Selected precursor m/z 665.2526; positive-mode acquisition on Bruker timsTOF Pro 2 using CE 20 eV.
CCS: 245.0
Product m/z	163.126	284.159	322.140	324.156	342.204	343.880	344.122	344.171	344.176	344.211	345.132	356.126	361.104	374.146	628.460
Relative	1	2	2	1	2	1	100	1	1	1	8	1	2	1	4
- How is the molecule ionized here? [2M+Na]+
- So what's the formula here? C15H19N3O5
- Main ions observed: 344.122 C15H19N3NaO5+
- Top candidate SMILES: N(C(=O)c1cc(CO)c(C)o1)C1COCC1Oc1cnn(C)c1
- Name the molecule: 4-(hydroxymethyl)-5-methyl-N-[(3S,4S)-4-[(1-methyl-1H-pyrazol-4-yl)oxy]oxolan-3-yl]furan-2-carboxamide
